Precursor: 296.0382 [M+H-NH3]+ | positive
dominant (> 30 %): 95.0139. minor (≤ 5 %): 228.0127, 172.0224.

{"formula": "C16H12N2O3S", "fragments": "228.0127 C12H6NO2S+; 95.0139 C5H3O2+", "smiles": "NC(=O)c1cc(-c2ccccc2)sc1NC(=O)c1ccoc1", "instrument": "Bruker timsTOF Pro 2", "collision_energy": "40 eV", "ccs": "169.6"}
